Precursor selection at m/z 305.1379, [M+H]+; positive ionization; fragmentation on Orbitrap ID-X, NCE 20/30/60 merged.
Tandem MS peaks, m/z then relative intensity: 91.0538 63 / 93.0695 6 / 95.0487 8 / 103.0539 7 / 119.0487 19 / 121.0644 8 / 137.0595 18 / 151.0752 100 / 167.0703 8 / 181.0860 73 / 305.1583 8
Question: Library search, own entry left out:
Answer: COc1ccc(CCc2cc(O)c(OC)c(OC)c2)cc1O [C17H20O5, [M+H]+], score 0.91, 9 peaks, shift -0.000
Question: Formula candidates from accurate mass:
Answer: C17H20O5 (-1.5 ppm), C11H21N4O4P (+1.9 ppm), C9H22ClFN4O4 (-2.4 ppm); 19 CHNOPSFCl formulas within 5 ppm
Question: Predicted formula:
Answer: C17H20O5
Question: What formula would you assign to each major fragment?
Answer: 181.0860 C10H13O3+, 151.0752 C9H11O2+, 137.0595 C8H9O2+, 119.0487 C8H7O+, 91.0538 C7H7+
Question: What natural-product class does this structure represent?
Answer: Shikimates and Phenylpropanoids / Stilbenoids / Monomeric stilbenes
Question: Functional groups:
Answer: phenol; methoxy; benzene ring
Question: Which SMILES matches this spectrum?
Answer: COc1cc(CCc2cc(OC)c(O)c(OC)c2)ccc1O
Question: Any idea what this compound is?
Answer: Dendrophenol
Question: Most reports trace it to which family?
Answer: Orchidaceae
